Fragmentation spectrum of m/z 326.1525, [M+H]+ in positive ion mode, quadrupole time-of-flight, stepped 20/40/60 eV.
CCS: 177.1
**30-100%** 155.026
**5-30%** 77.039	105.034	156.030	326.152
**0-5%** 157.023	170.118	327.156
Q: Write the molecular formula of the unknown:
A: C17H24ClNO3
Q: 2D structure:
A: COc1ccc(CN2CCOCC2C2CCCC2O)cc1Cl
